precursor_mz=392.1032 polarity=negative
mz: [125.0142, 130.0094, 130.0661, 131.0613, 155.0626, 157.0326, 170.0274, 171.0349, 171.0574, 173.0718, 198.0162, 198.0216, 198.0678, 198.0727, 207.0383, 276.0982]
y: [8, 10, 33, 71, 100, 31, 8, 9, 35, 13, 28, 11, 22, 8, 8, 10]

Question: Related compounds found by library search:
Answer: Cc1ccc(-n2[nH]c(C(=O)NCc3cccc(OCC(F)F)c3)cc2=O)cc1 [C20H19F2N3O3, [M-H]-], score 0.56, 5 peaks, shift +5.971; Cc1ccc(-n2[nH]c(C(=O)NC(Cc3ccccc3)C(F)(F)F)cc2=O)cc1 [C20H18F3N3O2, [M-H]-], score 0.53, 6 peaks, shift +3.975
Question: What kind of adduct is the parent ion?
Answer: [M-H]-
Question: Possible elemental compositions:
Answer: C10H17F5N7O2P (+0.8 ppm), C19H15F4N3O2 (+1.1 ppm), C15H23NO9S (+2.9 ppm), C23H20ClNO3 (-6.9 ppm); 149 CHNOPSFCl formulas within 10 ppm
Question: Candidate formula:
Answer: C19H15F4N3O2
Question: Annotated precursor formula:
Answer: C19H14F4N3O2-
Question: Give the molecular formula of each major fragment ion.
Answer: 198.0678 C11H8N3O-, 173.0718 C10H9N2O-, 131.0613 C8H7N2-
Question: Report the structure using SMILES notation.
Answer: Cc1ccc(-n2[nH]c(C(=O)NC(c3ccc(F)cc3)C(F)(F)F)cc2=O)cc1
Question: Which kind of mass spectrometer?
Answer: Bruker timsTOF Pro 2
Question: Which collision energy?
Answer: 60 eV
Question: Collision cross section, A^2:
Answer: 192.6
